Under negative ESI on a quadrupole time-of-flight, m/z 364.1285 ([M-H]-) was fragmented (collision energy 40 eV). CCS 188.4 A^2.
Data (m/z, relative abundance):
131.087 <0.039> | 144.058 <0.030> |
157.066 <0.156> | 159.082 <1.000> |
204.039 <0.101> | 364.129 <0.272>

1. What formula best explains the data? C18H18F3N3O2
2. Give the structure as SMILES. Cc1c(C(F)(F)F)nn(C)c1NC(=O)c1oc2c(C)ccc(C)c2c1C
